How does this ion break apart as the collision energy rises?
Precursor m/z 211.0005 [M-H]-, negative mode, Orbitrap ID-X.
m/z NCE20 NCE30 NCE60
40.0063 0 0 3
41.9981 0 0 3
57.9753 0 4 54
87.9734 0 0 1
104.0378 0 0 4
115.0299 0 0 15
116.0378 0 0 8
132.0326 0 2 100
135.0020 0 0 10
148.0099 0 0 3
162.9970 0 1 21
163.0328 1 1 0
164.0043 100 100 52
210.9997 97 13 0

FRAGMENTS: 164.0043 C7H4N2OS-, 162.9970 C7H3N2OS-, 135.0020 C6H3N2S-, 115.0299 C7H3N2-, 57.9753 CNS-
FORMULA: C8H8N2OS2
SMILES: C1(SC)=N[S+]([O-])c2ccccc2N1
